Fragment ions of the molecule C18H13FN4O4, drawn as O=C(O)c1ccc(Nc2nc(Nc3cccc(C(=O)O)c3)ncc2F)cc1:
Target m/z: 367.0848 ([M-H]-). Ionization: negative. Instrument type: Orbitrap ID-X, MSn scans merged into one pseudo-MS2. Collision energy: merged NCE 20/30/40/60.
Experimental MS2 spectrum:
mass/charge & height & ion \\
117.0454 & 100 &  \\
279.1038 & 69 & C16H12FN4- \\
203.0731 & 69 &  \\
367.0830 & 29 & C18H12FN4O4- \\
323.0933 & 25 & C17H12FN4O2- \\
41.0142 & 17 &  \\
85.0204 & 17 &  \\
259.0976 & 9 & C16H11N4- \\
58.0096 & 4 &  \\
156.0561 & 3 &  \\
92.0502 & 2 & C6H6N- \\
161.0348 & 2 &  \\
